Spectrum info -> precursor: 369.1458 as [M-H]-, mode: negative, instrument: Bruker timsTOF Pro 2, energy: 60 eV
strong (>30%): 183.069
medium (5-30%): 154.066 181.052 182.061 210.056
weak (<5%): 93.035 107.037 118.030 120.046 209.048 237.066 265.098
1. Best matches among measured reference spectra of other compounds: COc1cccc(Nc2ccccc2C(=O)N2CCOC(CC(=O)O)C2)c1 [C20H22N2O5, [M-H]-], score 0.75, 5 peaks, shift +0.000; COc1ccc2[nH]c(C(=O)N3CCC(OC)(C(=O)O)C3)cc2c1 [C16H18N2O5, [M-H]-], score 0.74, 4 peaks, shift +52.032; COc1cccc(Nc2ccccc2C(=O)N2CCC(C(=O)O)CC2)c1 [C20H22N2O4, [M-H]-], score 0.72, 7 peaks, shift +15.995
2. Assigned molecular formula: C20H22N2O5
3. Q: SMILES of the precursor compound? COc1ccc(Nc2ccccc2C(=O)N2CCOC(CC(=O)O)C2)cc1
4. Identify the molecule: 2-(4-{2-[(4-methoxyphenyl)amino]benzoyl}morpholin-2-yl)acetic acid
